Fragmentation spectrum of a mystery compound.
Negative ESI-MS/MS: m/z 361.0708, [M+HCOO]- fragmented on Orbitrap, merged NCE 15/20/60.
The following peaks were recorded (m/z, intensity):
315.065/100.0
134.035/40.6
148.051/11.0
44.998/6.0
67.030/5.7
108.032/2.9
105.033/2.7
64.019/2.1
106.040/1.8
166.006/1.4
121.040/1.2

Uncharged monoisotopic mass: 316.0727. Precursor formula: C16H14ClN4O4-. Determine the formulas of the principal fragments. 315.065 C15H12ClN4O2-, 148.051 C7H6N3O-, 134.035 C6H4N3O-. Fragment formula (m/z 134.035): C6H4N3O-. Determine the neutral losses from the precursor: CH2O2 (formic acid from the adduct) to 315.065. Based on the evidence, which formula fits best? C15H13ClN4O2. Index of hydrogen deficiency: 11. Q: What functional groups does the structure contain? amide; benzene ring; pyrazole; aryl chloride. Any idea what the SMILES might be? O=C(Cn1ccn2nccc2c1=O)NCc1ccc(Cl)cc1.
